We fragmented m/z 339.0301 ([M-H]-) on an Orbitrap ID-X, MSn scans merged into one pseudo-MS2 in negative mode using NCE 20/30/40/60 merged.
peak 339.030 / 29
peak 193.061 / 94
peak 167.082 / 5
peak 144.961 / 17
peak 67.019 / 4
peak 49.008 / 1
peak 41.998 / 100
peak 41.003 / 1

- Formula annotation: C15H14Cl2N2O3
- What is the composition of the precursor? C15H13Cl2N2O3-
- Which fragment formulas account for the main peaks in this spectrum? 193.061 C9H9N2O3-; 167.082 C8H11N2O2-; 144.961 C6H3Cl2-; 67.019 C4H3O-; 41.998 CNO-
- Proposed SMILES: O=C(NCCCNC(=O)c1cc(Cl)ccc1Cl)c1ccco1
